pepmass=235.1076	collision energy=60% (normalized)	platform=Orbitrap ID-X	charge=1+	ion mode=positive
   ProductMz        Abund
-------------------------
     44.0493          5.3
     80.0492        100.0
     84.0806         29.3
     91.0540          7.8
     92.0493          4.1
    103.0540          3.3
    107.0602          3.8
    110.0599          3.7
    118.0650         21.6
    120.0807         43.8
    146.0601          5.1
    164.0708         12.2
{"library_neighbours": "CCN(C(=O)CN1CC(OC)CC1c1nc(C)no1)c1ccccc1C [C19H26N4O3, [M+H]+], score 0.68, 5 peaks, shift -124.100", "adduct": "[M+H]+", "formula": "C12H14N2O3", "fragments": "164.0708 C9H10NO2+, 120.0807 C8H10N+, 118.0650 C8H8N+, 84.0806 C5H10N+, 80.0492 C5H6N+", "smiles": "CCN1C(=O)CC(C(=O)O)C1c1cccnc1"}
